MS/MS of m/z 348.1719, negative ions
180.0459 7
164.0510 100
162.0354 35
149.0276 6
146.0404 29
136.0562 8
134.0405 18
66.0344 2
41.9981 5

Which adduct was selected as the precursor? [M-H]-
Formula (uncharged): C18H24FN3O3
Elucidated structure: CC1(C)CN(CCNC(=O)C2CC(=O)Nc3cc(F)ccc32)CCO1
Which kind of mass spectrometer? Orbitrap ID-X
Which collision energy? NCE 60
